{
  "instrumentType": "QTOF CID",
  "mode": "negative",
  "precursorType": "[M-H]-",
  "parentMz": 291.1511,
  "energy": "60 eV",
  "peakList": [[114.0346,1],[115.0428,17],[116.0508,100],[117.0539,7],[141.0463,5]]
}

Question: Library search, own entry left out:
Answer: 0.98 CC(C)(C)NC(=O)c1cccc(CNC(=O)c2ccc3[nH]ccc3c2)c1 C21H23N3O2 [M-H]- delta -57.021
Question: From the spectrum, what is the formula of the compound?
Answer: C19H20N2O
Question: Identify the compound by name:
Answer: N-[1-(4-methylphenyl)propyl]-1H-indole-3-carboxamide
Question: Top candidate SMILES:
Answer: CCC(NC(=O)c1c[nH]c2ccccc12)c1ccc(C)cc1
